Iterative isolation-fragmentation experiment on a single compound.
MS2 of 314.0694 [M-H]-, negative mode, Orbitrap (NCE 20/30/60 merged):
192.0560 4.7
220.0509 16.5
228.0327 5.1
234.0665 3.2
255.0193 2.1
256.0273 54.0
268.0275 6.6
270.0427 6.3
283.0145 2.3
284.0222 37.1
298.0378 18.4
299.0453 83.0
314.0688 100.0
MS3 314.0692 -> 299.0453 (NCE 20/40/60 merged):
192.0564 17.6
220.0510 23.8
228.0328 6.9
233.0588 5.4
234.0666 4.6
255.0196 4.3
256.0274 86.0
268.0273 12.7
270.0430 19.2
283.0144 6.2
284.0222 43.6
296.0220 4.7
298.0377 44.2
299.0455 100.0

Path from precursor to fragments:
C16H13ClN3O2- -(CH3)-> C15H10ClN3O2-
1. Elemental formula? C16H14ClN3O2
2. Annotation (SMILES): COc1cc2ncnc(Nc3cccc(Cl)c3)c2cc1OC
3. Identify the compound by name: Tyrphostin
